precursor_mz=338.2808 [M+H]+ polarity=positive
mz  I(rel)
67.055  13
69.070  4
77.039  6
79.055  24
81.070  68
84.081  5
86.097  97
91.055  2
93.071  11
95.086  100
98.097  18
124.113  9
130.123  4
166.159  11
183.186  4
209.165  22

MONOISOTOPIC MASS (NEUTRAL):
337.2729
Deduce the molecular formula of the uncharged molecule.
C19H35N3O2
Identify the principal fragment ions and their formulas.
209.165 C12H21N2O+, 166.159 C11H20N+, 98.097 C6H12N+, 95.086 C7H11+, 86.097 C5H12N+, 81.070 C6H9+, 79.055 C6H7+, 67.055 C5H7+
Annotated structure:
O=C(NC1CCC(N2CCCCC2)CC1)NC1CCCCC1CO
Which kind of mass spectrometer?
Bruker timsTOF Pro 2
CE:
60 eV
Collision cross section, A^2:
186.8
